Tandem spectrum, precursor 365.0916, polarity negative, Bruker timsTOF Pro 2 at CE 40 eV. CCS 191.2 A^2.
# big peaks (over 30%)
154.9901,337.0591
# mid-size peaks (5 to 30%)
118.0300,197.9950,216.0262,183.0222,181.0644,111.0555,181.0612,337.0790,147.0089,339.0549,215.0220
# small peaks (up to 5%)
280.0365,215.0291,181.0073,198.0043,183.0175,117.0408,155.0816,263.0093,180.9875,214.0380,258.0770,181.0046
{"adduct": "[M-H]-", "formula": "C17H19ClN2O5", "smiles": "CC(C)N1C(=O)CC(NC(=O)Cc2cc(Cl)c3c(c2)OCCO3)C1=O"}
